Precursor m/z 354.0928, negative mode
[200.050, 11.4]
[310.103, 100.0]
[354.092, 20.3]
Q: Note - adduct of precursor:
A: [M-H]-
Q: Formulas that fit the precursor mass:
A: C18H15ClFN5 (+0.2 ppm), C15H18FN3O4S (-0.4 ppm), C15H24ClF2NS2 (-1.7 ppm), C12H19F2N3O5S (-3.6 ppm); 94 CHNOPSFCl formulas within 10 ppm
Q: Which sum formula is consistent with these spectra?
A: C15H18FN3O4S
Q: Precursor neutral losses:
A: CO2 (carbon dioxide) to 310.103
Q: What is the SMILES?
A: CCC(Cc1ccc(F)cc1)NS(=O)(=O)c1c(C(=O)O)cnn1C
Q: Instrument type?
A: Bruker timsTOF Pro 2
Q: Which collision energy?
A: 20 eV
Q: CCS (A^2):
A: 173.9
